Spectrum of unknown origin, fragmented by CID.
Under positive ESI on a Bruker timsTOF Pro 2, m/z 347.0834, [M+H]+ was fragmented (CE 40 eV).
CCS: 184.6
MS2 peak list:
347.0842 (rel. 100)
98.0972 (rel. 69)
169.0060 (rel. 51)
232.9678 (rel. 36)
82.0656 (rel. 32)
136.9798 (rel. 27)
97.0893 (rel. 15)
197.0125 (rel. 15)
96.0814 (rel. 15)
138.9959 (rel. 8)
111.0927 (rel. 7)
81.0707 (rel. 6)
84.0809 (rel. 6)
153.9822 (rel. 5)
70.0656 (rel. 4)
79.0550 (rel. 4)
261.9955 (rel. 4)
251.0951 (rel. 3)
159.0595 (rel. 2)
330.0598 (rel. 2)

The [M+H]+ assignment implies a neutral mass of 347.0834 - 1.0073 = 346.0761 Da.
Note: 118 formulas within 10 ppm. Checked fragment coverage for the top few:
C8H14F3N6O4P -1.4 ppm, 100%
C11H13F2N6O3P +1.9 ppm, 100%
C9H14ClF3N6O3 -2.0 ppm, 100%
C14H19ClN2O4S +2.1 ppm, 100%
C12H18N4O4S2 -2.4 ppm, 100%
Fragment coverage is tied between C14H19ClN2O4S and C12H18N4O4S2; the assignment is C14H19ClN2O4S (+2.1 ppm, RDBE 6).
Fragment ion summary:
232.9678 C8H6ClO4S+, loss of C6H14N2
111.0927 C6H11N2+, loss of C8H9ClO4S
98.0972 C6H12N+, loss of C8H8ClNO4S
97.0893 C6H11N+, loss of C8H9ClNO4S
96.0814 C6H10N+, loss of C8H10ClNO4S
82.0656 C5H8N+, loss of C9H12ClNO4S
81.0707 C6H9+, loss of C8H11ClN2O4S
Product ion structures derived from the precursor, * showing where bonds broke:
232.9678 *S(=O)(=O)c1ccc(C(=O)OC)c(Cl)c1
111.0927 *NCC1CCCNC1
98.0972 *CC1CCCNC1
97.0893 *CC1CCCNC1
Here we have methyl 2-chloro-4-{[(piperidin-3-yl)methyl]sulfamoyl}benzoate, C14H19ClN2O4S, whose SMILES is COC(=O)c1ccc(S(=O)(=O)NCC2CCCNC2)cc1Cl.
